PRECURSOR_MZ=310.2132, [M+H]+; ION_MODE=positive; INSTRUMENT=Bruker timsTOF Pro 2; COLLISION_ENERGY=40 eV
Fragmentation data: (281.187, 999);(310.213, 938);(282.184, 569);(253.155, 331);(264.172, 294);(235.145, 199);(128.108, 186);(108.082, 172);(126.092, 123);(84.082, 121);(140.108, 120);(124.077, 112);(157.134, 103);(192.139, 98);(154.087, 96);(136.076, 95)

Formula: C16H27N3O3
Smiles: CC1(C)CN(C(=O)C2(C3(O)CNC3)CCC2)CC2(CNC2)O1
